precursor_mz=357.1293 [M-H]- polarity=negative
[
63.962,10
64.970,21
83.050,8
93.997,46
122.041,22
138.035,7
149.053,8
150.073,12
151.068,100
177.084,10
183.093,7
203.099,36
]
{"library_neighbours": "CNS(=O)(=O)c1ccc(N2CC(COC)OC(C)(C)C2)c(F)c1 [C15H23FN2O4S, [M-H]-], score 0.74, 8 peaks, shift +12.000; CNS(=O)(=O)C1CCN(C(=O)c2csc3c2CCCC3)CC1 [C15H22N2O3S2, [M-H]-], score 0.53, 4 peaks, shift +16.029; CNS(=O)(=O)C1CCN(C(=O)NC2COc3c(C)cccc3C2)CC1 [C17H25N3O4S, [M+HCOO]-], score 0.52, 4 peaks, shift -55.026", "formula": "C16H23FN2O4S", "rdbe": "6", "smiles": "CNS(=O)(=O)c1ccc(N2CC(C)OC3(CCOCC3)C2)c(F)c1", "instrument": "Bruker timsTOF Pro 2", "collision_energy": "60 eV", "ccs": "192.0"}
